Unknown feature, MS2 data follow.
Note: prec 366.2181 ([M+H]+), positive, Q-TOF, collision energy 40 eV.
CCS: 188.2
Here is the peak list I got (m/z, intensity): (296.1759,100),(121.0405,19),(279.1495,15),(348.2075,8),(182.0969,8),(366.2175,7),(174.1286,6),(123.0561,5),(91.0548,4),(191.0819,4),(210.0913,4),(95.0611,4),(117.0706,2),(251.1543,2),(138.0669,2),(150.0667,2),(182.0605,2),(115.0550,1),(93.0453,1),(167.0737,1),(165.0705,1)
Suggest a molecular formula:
C22H27N3O2
Tentative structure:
CC(C)C(=O)Nc1cc(C(=O)N2CCCC2CCc2ccccc2)ccn1
